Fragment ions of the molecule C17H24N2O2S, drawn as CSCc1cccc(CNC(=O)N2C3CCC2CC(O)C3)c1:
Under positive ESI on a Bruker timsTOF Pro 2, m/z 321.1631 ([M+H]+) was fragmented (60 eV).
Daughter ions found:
strong (>30%): 105.070 77.039 68.050 91.054 93.070
medium (5-30%): 79.054 103.054 104.062 115.054 84.081 128.107 67.054
